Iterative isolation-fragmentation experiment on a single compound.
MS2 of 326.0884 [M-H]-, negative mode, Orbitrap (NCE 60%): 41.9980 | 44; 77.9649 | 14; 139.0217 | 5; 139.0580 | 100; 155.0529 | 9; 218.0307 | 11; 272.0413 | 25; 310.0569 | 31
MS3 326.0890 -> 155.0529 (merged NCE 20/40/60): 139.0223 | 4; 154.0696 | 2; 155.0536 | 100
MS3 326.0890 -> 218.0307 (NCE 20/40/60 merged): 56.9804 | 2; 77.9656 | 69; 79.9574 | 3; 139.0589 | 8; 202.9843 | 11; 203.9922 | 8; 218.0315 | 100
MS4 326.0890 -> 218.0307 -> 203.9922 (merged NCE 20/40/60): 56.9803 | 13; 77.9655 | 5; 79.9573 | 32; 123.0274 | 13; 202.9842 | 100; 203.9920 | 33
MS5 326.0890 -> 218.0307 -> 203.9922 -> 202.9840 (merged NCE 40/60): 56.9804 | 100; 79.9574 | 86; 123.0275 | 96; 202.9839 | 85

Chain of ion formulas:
C15H20NO3S2- -(C7H8O)-> C8H12NO2S2-
Question: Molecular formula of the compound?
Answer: C15H21NO3S2
Question: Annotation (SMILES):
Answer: C1C=CCC(C(=O)NS(=O)(=O)c2ccc(C(C)(C)C)s2)C1
